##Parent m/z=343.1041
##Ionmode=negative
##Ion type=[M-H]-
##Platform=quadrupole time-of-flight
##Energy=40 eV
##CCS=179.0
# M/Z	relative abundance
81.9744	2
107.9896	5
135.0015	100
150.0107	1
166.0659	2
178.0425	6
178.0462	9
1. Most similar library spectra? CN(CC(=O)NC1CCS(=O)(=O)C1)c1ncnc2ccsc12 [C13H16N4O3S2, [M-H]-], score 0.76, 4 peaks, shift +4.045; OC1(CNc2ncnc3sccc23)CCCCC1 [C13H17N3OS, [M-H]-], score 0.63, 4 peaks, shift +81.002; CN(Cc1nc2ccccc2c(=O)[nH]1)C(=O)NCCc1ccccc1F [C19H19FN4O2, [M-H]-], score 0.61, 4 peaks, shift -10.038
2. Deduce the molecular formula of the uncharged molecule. C17H17FN4OS
3. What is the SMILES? c1csc2c(N(CC)CC(=O)NCc3ccc(F)cc3)ncnc12
4. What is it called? 2-[ethyl({thieno[3,2-d]pyrimidin-4-yl})amino]-N-[(4-fluorophenyl)methyl]acetamide
